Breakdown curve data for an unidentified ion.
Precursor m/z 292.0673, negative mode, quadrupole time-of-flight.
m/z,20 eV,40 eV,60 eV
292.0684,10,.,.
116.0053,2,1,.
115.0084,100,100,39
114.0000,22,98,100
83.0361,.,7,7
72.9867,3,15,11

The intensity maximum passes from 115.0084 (C2H3N4S-) at low energy to 114.0000 (C4H4NOS-) at high energy.
By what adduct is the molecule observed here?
[M-H]-
State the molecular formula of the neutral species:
C12H12FN5OS
Deduced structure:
Nc1nnc(SC2CCN(c3ccccc3F)C2=O)[nH]1
